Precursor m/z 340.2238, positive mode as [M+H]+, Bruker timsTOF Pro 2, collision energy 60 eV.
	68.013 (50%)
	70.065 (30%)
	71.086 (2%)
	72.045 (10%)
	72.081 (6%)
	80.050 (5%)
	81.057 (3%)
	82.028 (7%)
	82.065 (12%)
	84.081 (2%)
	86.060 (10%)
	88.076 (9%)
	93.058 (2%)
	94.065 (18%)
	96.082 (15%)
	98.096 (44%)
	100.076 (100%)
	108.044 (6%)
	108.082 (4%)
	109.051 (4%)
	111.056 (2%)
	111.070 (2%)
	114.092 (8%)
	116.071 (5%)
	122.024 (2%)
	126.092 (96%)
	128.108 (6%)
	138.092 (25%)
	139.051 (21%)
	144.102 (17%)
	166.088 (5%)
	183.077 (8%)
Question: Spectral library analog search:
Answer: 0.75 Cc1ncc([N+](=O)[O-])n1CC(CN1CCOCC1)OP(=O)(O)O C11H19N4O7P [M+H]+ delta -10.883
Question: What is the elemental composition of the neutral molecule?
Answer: C17H29N3O4
Question: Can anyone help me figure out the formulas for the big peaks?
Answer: 126.092 C7H12NO+, 100.076 C5H10NO+, 68.013 C3H2NO+
Question: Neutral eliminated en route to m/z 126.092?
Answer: C10H18N2O3
Question: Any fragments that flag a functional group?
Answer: 100.076 = methylene-morpholinium
Question: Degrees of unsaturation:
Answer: 5
Question: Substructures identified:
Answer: amide, alcohol, tertiary amine, morpholine
Question: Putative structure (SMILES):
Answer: CCC(CC)c1cc(C(=O)N(C)CC(O)CN2CCOCC2)on1
